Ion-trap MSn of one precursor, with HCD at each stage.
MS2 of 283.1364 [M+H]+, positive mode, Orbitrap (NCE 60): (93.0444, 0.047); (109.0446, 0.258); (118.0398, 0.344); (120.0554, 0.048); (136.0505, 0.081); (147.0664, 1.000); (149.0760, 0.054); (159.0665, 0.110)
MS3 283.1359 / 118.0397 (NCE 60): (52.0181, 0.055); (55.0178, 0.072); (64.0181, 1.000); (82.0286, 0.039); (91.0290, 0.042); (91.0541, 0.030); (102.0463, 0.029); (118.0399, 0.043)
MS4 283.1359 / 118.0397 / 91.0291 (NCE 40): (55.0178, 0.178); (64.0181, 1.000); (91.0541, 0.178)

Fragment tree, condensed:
C16H16FN4+, minus C10H12FN gives C6H4N3+, minus CHN gives C5H3N2+
MolecularFormula: C16H15FN4. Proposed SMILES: C1(c2ccccc2F)CCN(c2ncnc3[nH]ccc23)C1.
